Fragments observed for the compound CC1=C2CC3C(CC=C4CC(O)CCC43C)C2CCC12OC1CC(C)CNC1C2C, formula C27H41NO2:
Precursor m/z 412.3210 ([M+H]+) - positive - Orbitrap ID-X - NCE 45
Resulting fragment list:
BIG PEAKS [> 30 %]: 412.3211 [C27H42NO2+] 114.0908 [C6H12NO+] 109.1006 [C8H13+] 84.0803 [C5H10N+] | MID-SIZE PEAKS [5–30 %]: 126.1271 [C8H16N+] 67.0537 [C5H7+] 102.0908 [C5H12NO+] 85.0642 [C5H9O+] 133.1006 [C10H13+] 394.3106 [C27H40NO+] 321.2213 [C23H29O+] 213.1636 [C16H21+] 159.1163 [C12H15+] 157.1005 [C12H13+] 377.2846 [C27H37O+] 81.0695 [C6H9+]
